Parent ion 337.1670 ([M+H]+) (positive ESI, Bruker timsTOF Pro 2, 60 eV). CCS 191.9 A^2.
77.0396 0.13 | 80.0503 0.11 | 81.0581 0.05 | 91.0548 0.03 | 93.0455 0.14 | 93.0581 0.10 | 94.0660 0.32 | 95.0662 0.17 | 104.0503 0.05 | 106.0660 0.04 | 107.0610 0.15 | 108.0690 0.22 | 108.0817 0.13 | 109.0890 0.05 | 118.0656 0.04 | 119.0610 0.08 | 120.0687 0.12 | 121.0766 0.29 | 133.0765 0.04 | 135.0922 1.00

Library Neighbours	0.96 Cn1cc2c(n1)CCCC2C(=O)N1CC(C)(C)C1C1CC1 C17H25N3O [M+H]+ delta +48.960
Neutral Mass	336.1586
Candidate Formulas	C19H20N4O2 (+3.3 ppm), C14H21ClN8 (+5.8 ppm), C10H23F3N4O5 (-6.9 ppm), C16H21F5N2 (-8.2 ppm); 41 CHNOPSFCl formulas within 10 ppm
Formula	C19H20N4O2
Fragments	135.0922 C8H11N2+; 121.0766 C7H9N2+; 108.0817 C7H10N+; 108.0690 C6H8N2+; 107.0610 C6H7N2+; 94.0660 C6H8N+; 93.0455 C5H5N2+; 77.0396 C6H5+
Diagnostic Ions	77.0396 = phenyl
Smiles	Cn1cc2c(n1)CCCC2C(=O)N1CC(Oc2ccc(C#N)cc2)C1
